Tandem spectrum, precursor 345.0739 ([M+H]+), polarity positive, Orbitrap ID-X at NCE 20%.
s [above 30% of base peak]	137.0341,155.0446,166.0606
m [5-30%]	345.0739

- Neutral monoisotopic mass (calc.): 344.0676
- What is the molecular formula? C16H13ClN4O3
- Main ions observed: 166.0606 C7H8N3O2+; 137.0341 C6H5N2O2+
- Annotated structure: Cn1nc(C(=O)NCc2cc(-c3ccc(Cl)cc3)on2)ccc1=O
